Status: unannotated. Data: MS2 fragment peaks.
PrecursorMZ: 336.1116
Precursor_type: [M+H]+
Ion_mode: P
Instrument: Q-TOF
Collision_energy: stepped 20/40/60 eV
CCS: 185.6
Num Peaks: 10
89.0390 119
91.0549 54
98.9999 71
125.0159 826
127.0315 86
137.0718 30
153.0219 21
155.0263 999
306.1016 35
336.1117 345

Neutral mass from [M+H]+: 336.1116 - 1.0073 = 335.1043 Da.
Accurate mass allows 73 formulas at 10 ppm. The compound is C16H18ClN3O3 (+2.0 ppm, 9 rings plus double bonds).
Top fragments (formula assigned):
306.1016 C15H17ClN3O2+, loss of formaldehyde (CH2O)
155.0263 C8H8ClO+, loss of C8H11N3O2
127.0315 C7H8Cl+, loss of C9H11N3O3
125.0159 C7H6Cl+, loss of C9H13N3O3; chlorobenzyl
98.9999 C5H4Cl+, loss of C11H15N3O3
91.0549 C7H7+, loss of C9H12ClN3O3; benzyl/tropylium
89.0390 C7H5+, loss of C9H14ClN3O3
Observed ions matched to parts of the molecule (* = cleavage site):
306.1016 *c1ccc(Cl)cc1CNC(=O)Cn1cc2c(n1)CCOC2
155.0263 *Cc1cc(Cl)ccc1OC
127.0315 *Cc1cc(Cl)ccc1*
125.0159 *Cc1cc(Cl)ccc1*
The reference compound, COc1ccc(Cl)cc1CNC(=O)Cn1cc2c(n1)CCOC2, has the formula C16H18ClN3O3.
